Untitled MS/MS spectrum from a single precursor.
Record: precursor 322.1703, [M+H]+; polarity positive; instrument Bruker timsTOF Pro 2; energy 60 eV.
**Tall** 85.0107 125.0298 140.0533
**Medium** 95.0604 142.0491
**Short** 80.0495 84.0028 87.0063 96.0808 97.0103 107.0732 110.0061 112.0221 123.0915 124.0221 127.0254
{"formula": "C15H23N5OS", "smiles": "CCc1nc(C(C)NC(=O)NCCCc2cnn(C)c2)cs1"}
